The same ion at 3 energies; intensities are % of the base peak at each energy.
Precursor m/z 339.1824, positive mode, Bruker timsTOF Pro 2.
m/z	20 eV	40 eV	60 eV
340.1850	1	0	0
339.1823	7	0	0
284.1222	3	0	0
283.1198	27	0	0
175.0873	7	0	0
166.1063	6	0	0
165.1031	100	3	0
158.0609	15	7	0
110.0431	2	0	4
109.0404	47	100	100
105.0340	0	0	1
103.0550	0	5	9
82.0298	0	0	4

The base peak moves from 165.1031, C9H13N2O+, at the lowest energy to 109.0404, C5H5N2O+, at the highest.
ADDUCT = [M+H]+
FRAGMENTS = 283.1198 C15H15N4O2+, 165.1031 C9H13N2O+, 158.0609 C10H8NO+, 109.0404 C5H5N2O+
FORMULA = C19H22N4O2
SMILES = Cc1nn(C(C)(C)C)cc1C(=O)NCc1ncc(-c2ccccc2)o1
